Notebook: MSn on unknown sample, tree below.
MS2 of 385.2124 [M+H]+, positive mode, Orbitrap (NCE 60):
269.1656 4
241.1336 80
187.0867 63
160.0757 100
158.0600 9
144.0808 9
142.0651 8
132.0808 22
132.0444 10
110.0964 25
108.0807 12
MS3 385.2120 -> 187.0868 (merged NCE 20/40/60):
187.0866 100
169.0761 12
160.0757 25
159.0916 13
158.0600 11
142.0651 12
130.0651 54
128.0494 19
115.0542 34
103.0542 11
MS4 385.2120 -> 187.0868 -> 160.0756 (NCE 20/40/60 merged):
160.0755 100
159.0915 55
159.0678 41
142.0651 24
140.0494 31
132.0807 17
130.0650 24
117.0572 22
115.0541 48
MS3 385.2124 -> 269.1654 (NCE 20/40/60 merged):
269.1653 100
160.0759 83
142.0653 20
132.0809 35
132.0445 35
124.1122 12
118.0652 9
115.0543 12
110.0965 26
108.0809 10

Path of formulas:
C22H29N2O4+ -(C11H18O3)-> C11H11N2O+ -(CHN)-> C10H10NO+
C22H29N2O4+ -(C5H8O3)-> C17H21N2O+
Which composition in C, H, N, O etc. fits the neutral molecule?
C22H28N2O4
Assigned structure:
N12CCC3(C(=O)Nc4ccccc43)C1CC(C(=COC)C(=O)OC)C(CC)C2
Typical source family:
Rubiaceae
